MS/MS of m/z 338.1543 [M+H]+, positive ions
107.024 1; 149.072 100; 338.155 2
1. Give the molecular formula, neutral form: C16H23N3O3S
2. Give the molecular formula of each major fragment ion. 149.072 C8H9N2O+
3. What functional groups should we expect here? amide, sulfone, piperidine, imidazole
4. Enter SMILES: O=C(c1cn2c(n1)CCCC2)N1CCCC2(CCS(=O)(=O)C2)C1
5. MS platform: Bruker timsTOF Pro 2
6. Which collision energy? 40 eV
7. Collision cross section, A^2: 177.3
